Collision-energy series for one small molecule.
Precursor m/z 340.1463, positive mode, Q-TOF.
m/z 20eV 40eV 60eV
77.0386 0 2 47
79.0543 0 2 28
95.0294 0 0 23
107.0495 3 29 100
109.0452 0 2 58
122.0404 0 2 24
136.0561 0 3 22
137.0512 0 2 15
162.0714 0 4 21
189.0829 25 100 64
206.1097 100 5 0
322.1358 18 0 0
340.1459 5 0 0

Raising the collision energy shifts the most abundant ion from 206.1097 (C11H13FN3+) to 107.0495 (C7H7O+).
Adduct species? [M+H]+
Which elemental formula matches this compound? C19H18FN3O2
Top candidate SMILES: O=C(Cc1ccccc1O)NCCc1ccn(-c2ccc(F)cc2)n1
